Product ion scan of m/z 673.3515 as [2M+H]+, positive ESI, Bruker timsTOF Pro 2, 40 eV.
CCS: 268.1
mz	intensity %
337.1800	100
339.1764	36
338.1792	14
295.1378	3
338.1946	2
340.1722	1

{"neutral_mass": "336.1717", "formula": "C17H25ClN4O"}
